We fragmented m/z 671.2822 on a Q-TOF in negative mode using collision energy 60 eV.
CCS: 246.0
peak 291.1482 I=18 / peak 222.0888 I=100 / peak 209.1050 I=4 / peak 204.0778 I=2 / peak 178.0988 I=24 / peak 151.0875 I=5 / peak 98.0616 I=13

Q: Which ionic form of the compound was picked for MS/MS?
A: [2M-H]-
Q: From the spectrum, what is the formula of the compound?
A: C15H20N4O5
Q: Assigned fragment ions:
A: 291.1482 C14H19N4O3-, 222.0888 C10H12N3O3-, 209.1050 C9H13N4O2-, 178.0988 C9H12N3O-, 98.0616 C5H8NO-
Q: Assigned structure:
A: c1nn(CC(=O)N2CCOCC2)cc1NC(=O)C1(C(=O)O)CCC1
